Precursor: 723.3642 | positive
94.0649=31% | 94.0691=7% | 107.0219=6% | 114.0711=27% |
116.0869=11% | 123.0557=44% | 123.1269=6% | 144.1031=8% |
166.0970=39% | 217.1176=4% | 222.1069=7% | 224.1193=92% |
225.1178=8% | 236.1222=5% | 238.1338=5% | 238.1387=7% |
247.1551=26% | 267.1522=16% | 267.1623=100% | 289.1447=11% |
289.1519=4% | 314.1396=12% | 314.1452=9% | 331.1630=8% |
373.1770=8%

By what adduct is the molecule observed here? [2M+Na]+
Neutral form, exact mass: 350.1867
What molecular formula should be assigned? C16H23FN6O2
Peak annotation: 224.1193 C11H15FN3O+; 166.0970 C8H12N3O+; 123.0557 C6H7N2O+
Compound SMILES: CCc1cc(C(=O)N(C)CC2CC(F)CN2Cc2noc(C)n2)[nH]n1
Instrument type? Bruker timsTOF Pro 2
Energy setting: 60 eV
CCS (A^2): 244.9
